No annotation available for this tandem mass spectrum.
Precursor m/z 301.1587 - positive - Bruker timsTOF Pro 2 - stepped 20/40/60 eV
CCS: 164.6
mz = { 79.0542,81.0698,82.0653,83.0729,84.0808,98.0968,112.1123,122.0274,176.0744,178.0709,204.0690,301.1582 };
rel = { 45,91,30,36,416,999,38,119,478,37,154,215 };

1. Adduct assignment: [M+H]+
2. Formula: C14H24N2O3S
3. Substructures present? amide, sulfonamide, piperidine
4. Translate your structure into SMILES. CCS(=O)(=O)N1CCCC(C(=O)NC2(C3CC3)CC2)C1
